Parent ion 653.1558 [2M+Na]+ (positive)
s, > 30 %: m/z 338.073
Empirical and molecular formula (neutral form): C13H12F3N3O3. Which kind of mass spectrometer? Bruker timsTOF Pro 2. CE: 20/40/60 eV combined. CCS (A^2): 228.6.
